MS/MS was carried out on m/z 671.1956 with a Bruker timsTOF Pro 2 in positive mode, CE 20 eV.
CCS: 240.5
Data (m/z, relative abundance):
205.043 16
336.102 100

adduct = [2M+H]+
formula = C15H17N3O4S
smiles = Cc1cc(C(=O)N2CCOCC2C(=O)O)c(C)n1-c1nccs1
